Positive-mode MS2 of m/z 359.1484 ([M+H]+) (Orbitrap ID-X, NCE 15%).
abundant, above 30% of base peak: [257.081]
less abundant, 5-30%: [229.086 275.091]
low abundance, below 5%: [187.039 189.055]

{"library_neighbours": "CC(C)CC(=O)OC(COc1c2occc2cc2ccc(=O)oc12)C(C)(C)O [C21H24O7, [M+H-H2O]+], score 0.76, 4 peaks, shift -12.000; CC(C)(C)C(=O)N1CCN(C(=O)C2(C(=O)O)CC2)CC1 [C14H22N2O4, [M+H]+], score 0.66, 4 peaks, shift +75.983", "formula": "C20H22O6", "smiles": "c1cc2ccc(OC)c(C3OCC(=C)C3OC(=O)CC(C)C)c2oc1=O"}
